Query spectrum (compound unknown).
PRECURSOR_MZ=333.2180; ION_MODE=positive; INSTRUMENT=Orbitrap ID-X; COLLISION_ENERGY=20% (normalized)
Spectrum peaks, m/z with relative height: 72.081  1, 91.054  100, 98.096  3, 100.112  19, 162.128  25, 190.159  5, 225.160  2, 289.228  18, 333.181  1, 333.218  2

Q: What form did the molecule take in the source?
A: [M+H]+
Q: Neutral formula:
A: C19H28N2O3
Q: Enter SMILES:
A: C1CCCC(NC(=O)C(NC(=O)OCc2ccccc2)C(C)C)C1
